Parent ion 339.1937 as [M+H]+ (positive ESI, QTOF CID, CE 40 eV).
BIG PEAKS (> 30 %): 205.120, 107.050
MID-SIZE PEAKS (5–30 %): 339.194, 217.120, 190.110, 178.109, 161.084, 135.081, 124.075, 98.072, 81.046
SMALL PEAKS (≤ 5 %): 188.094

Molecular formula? C18H22N6O. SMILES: Cc1cc(N)n(-c2cc(N(C)C(C)Cc3ccc(O)cc3)ncn2)n1.
